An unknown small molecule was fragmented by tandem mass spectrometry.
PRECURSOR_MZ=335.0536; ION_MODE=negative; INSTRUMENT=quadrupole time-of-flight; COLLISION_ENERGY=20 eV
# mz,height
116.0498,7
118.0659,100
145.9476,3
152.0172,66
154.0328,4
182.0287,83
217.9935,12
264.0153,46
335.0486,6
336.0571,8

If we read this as [M-H]-, the neutral should be 335.0536 + 1.0073 = 336.0609 Da.
Got 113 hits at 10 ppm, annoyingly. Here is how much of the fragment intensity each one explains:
C13H10F2N6OS +1.2 ppm, 97%
C15H16N2O3S2 +1.9 ppm, 97%
C9H14Cl2N8O2 -2.4 ppm, 93%
C11H12F3N4O3P +2.9 ppm, 97%
Equal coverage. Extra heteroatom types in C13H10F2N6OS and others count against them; C15H16N2O3S2 stands (+1.9 ppm, RDBE 9).
Consistent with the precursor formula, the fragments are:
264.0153 C12H10NO2S2-, loss of C3H5NO
217.9935 C7H8NO3S2-, loss of C8H7N
182.0287 C8H8NO2S-, loss of C7H7NOS
154.0328 C7H8NOS-, loss of C8H7NO2S
152.0172 C7H6NOS-, loss of C8H9NO2S
118.0659 C8H8N-, loss of C7H7NO3S2
116.0498 C8H6N-, loss of C7H9NO3S2
Correct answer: C1Cc2ccccc2N1S(=O)(=O)c1ccc(CNC(C)=O)s1 with formula C15H16N2O3S2
